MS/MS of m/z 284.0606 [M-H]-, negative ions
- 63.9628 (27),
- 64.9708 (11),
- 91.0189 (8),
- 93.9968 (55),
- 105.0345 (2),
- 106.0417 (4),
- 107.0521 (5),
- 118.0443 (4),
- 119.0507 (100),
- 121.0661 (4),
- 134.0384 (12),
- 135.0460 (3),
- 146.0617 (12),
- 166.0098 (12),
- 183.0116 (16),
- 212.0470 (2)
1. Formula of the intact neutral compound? C12H15NO5S
2. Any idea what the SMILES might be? CC(C(=O)O)N(C)S(=O)(=O)c1ccc2c(c1)CCO2
3. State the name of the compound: 2-(N-methyl-2,3-dihydro-1-benzofuran-5-sulfonamido)propanoic acid
4. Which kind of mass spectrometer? Bruker timsTOF Pro 2
5. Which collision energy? 60 eV
6. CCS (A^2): 166.3
